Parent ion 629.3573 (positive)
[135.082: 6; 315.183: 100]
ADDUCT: [2M+H]+
FORMULA: C17H22N4O2
FRAGMENTS: 315.183 C17H23N4O2+; 135.082 C9H11O+
SMILES: COc1ccc(CN(C)C(=O)C2CCc3nncn3C2)cc1C
INSTRUMENT: Bruker timsTOF Pro 2
COLLISION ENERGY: 40 eV
CCS: 273.9
